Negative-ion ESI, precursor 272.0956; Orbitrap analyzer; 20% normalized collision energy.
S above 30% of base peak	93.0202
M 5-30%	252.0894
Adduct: [M-H]-
Candidate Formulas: C13H12FN5O (+1.1 ppm), C10H21F2NOS2 (-1.4 ppm), C12H19NO4S (-2.2 ppm), C13H20FNS2 (+2.8 ppm); 9 CHNOPSFCl formulas within 5 ppm
Formula: C13H12FN5O
Precursor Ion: C13H11FN5O-
Fragments: 252.0894 C13H10N5O-; 93.0202 C3HN4-
Neutral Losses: FH (hydrogen fluoride) to 252.0894
Rdbe: 10
Groups: amide, nitrile, benzene ring, aryl fluoride
Smiles: CN(Cc1ccccc1F)C(=O)Cn1cnc(C#N)n1
